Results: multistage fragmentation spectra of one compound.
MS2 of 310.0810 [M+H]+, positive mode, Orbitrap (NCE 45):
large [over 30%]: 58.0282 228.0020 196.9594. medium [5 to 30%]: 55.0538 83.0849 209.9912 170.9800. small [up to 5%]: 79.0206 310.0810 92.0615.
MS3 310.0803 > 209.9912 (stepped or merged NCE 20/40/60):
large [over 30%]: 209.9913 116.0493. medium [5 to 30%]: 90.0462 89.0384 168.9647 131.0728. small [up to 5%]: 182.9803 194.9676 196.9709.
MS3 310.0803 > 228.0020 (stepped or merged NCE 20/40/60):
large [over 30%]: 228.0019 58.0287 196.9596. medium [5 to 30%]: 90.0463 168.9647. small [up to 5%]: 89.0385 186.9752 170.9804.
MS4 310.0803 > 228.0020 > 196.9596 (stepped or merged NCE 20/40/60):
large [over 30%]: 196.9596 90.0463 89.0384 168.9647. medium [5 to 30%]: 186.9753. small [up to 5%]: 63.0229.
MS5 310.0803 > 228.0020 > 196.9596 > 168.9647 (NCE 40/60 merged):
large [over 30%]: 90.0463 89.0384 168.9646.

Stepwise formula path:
C15H21BrNO+ -(C6H12O)-> C9H9BrN+
C15H21BrNO+ -(C6H10)-> C9H11BrNO+ -(CH5N)-> C8H6BrO+ -(CO)-> C7H6Br+
Neutral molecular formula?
C15H20BrNO
Identity:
3-bromo-N-cyclohexyl-N,4-dimethylbenzamide
Structure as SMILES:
Brc1cc(C(=O)N(C)C2CCCCC2)ccc1C
